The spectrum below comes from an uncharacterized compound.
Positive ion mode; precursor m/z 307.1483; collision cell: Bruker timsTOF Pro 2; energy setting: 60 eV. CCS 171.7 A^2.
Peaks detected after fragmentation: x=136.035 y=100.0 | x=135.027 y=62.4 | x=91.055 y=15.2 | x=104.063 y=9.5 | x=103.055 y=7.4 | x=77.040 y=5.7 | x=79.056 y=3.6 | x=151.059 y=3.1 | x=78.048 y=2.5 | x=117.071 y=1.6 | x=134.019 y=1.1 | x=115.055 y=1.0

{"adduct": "[M+H]+", "precursor_ion": "C16H23N2O2S+", "formula": "C16H22N2O2S", "smiles": "CSc1ccccc1C(C)NC(=O)NC1C=CC(CO)C1"}
